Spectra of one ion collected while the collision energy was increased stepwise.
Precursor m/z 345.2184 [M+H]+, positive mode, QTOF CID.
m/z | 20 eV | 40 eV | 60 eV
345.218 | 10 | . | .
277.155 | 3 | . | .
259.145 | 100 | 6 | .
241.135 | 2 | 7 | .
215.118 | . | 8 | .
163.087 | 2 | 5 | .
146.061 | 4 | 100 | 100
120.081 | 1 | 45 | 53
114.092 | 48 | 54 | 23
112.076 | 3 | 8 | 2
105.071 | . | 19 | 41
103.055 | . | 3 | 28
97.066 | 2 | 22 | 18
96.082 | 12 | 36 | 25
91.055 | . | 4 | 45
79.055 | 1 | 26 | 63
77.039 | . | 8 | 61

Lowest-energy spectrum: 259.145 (C15H19N2O2+) on top. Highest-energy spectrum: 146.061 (C9H8NO+) on top.
Question: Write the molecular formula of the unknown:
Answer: C20H28N2O3
Question: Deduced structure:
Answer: O=C(NCc1cccc(COC2CCCC2)c1)NC1CC2CCC1O2
